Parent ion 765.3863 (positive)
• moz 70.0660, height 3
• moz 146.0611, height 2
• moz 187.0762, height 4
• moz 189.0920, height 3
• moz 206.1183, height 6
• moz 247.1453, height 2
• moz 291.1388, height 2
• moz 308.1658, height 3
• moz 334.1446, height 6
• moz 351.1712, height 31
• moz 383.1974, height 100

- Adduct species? [2M+H]+
- Formula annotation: C22H26N2O4
- Identify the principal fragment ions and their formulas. 383.1974 C22H27N2O4+, 351.1712 C21H23N2O3+, 334.1446 C21H20NO3+, 206.1183 C12H16NO2+, 187.0762 C12H11O2+
- Present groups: methoxy, urea, benzene ring, pyrrolidine
- Propose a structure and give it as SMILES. COCc1cccc(CNC(=O)N2CCCC2c2cccc3c2OCCO3)c1
- MS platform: Bruker timsTOF Pro 2
- CE: 20/40/60 eV combined
- CCS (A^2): 266.5
